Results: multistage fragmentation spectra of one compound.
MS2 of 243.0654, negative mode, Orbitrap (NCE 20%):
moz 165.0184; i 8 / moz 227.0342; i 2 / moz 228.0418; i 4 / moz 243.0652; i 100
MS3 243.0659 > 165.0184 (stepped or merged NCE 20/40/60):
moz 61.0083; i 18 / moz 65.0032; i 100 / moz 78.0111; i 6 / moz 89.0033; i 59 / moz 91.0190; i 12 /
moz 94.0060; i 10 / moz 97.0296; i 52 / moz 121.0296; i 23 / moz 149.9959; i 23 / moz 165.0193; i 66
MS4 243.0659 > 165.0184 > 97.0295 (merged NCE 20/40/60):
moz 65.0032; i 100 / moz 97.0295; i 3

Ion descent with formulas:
C14H11O4- -(C6H6)-> C8H5O4- -(C3O2)-> C5H5O2-
{"adduct": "[M-H]-", "formula": "C14H12O4", "np_class": "Polyketides; Phloroglucinols; Acyl phloroglucinols", "smiles": "c1ccccc1C(=O)c1c(O)cc(OC)cc1O", "name": "Cotoin", "reported_from": "Garcinia virgata"}
